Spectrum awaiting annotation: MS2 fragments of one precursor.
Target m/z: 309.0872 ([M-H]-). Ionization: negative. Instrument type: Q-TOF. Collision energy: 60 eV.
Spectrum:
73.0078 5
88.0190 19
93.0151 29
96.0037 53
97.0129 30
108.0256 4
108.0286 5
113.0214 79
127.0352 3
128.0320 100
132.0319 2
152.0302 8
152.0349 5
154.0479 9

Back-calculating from [M-H]-, 309.0872 + 1.0073 yields a neutral mass of 310.0945 Da.
Within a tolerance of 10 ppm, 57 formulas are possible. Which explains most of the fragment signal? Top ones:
C12H14F4N2O3 +1.4 ppm, 100%
C15H16F2N2OS -2.1 ppm, 100%
C8H13F3N8S +2.8 ppm, 100%
C15H13F3N2O2 +5.0 ppm, 99%
C12H17F3N2O2S -5.8 ppm, 100%
Fragment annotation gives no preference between C15H16F2N2OS and C12H14F4N2O3; C15H16F2N2OS is the formula (-2.1 ppm, RDBE 8).
Going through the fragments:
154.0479 C8H6F2N-, loss of C7H9NOS
152.0302 C8H4F2N-, loss of C7H11NOS
128.0320 C6H4F2N-, loss of C9H11NOS
113.0214 C6H3F2-, loss of C9H12N2OS
96.0037 C5H4S-, loss of C10H11F2N2O
93.0151 C6H2F-, loss of C9H13FN2OS
88.0190 C6H2N-, loss of C9H13F2NOS
Suggested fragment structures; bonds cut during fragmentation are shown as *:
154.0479 *C(C)Nc1ccc(F)c(F)c1
128.0320 *Nc1ccc(F)c(F)c1
113.0214 *c1ccc(F)c(F)c1
96.0037 *Cc1cccs1
Solution: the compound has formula C15H16F2N2OS and SMILES CC(Nc1ccc(F)c(F)c1)C(=O)NCCc1cccs1.
FYI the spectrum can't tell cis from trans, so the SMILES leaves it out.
